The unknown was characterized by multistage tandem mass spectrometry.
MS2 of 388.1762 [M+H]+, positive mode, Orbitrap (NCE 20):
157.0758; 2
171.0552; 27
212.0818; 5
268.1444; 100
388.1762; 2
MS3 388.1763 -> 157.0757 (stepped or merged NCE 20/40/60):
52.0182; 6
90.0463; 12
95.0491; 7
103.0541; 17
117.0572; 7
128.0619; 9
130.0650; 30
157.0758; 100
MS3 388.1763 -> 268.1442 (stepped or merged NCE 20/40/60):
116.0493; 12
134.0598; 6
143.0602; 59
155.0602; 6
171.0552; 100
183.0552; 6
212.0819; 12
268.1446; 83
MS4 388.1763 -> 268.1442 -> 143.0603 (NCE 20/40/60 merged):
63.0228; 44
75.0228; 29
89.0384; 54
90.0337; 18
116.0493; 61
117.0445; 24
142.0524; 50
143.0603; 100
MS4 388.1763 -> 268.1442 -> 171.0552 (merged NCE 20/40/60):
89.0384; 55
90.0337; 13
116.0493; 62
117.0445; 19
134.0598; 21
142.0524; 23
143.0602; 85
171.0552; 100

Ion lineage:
C22H22N5O2+ -(C12H13N3O2)-> C10H9N2+
C22H22N5O2+ -(C6H4N2O)-> C16H18N3O+ -(C7H11NO)-> C9H7N2+
C22H22N5O2+ -(C6H4N2O)-> C16H18N3O+ -(C6H11N)-> C10H7N2O+
1. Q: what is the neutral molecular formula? C22H21N5O2
2. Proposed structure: N#Cc1ccnc(OCC2CCCN(C(=O)c3cccc(-n4cccn4)c3)C2)c1
